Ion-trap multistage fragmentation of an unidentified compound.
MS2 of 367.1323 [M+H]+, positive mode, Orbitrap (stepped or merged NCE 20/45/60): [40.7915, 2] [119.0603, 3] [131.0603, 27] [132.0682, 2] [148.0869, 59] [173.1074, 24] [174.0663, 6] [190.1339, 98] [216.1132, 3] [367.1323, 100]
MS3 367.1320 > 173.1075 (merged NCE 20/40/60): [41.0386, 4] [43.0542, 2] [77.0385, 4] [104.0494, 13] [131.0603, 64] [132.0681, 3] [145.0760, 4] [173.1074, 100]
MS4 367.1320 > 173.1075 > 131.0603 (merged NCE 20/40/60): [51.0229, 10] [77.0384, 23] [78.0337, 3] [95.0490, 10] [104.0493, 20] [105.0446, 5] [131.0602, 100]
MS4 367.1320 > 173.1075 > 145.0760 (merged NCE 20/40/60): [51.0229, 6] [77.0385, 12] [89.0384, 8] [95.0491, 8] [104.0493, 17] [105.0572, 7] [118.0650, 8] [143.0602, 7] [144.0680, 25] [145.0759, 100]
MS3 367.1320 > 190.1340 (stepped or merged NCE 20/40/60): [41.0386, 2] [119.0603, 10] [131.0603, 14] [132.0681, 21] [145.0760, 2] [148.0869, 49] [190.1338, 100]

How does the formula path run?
C20H20ClN4O+ -(C9H7ClN2O)-> C11H13N2+ -(C3H6)-> C8H7N2+
C20H20ClN4O+ -(C9H7ClN2O)-> C11H13N2+ -(C2H4)-> C9H9N2+
C20H20ClN4O+ -(C9H4ClNO)-> C11H16N3+
Formula	C20H19ClN4O
Smiles	CCCn1cnc2cc(CNC(=O)c3cc4cc(Cl)ccc4[nH]3)ccc21
Name	5-CHLORO-N-[(1-PROPYL-1H-1,3-BENZODIAZOL-5-YL)METHYL]-1H-INDOLE-2-CARBOXAMIDE
